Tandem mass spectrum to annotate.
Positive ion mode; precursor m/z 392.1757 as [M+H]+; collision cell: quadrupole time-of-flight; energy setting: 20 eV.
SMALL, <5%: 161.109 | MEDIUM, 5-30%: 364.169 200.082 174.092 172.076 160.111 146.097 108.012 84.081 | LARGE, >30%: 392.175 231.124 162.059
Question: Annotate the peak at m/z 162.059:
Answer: C6H12NO2S+
Question: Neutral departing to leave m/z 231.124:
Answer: C6H11NO2S
Question: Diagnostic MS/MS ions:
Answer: 84.081 = tetrahydropyridinium (piperidine type)
Question: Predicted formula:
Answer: C18H25N5O3S
Question: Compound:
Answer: N-(1-methanesulfonylpiperidin-4-yl)-N,5-dimethyl-1-(4-methylphenyl)-1H-1,2,3-triazole-4-carboxamide
Question: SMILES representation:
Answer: Cc1ccc(-n2nnc(C(=O)N(C)C3CCN(S(C)(=O)=O)CC3)c2C)cc1
